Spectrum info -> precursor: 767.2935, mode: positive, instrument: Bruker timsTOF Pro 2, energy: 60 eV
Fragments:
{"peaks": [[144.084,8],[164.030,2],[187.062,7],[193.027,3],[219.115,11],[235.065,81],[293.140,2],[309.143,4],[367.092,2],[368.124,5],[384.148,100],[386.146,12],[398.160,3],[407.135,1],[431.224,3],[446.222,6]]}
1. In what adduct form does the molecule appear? [2M+H]+
2. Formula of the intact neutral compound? C19H21N5O2S
3. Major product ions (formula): 235.065 C10H11N4OS+
4. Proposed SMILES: COc1ccccc1C1CNCCN1C(=O)c1cnc(-c2cnn(C)c2)s1
